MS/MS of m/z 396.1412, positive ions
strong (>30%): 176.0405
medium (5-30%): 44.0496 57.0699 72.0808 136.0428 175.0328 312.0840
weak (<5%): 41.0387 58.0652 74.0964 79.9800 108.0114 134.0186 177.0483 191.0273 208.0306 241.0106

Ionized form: [M+H]+. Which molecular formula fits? C18H25N3O3S2. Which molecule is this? FASN-IN-1. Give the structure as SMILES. CCC(C)C(=O)Nc1nc(-c2ccc(S(=O)(=O)N(CC)CC)cc2)cs1. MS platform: Orbitrap ID-X. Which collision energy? NCE 60%.
